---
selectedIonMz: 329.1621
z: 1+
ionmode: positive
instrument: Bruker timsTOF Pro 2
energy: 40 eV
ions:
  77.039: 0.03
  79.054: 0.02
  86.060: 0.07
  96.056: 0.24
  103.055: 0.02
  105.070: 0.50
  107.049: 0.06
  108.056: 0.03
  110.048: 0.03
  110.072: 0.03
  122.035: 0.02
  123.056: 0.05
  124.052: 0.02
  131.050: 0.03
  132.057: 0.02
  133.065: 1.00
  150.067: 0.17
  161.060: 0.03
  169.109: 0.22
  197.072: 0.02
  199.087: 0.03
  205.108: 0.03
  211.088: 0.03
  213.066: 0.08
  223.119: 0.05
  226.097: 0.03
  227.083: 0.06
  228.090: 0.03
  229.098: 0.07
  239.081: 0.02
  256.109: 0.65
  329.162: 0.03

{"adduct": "[M+H]+", "formula": "C17H20N4O3", "groups": "amide, benzene ring, pyrazole", "smiles": "CN(C)C(=O)Cn1cc(NC(=O)C2COc3ccccc3C2)cn1"}
